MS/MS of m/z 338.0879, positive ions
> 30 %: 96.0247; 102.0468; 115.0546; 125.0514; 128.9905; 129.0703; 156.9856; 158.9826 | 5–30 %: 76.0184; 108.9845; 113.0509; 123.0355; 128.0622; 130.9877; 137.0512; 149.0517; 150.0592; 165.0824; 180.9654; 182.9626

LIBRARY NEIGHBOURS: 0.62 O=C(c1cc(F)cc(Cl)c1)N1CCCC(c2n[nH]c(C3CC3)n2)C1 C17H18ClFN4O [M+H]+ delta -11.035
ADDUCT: [M+H]+
FORMULA: C16H14ClF2N3O
SMILES: O=C(NC1CCN(c2ncccc2F)C1)c1c(F)cccc1Cl
NAME: 2-chloro-6-fluoro-N-[1-(3-fluoropyridin-2-yl)pyrrolidin-3-yl]benzamide
INSTRUMENT: Bruker timsTOF Pro 2
COLLISION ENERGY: 60 eV
CCS: 169.8
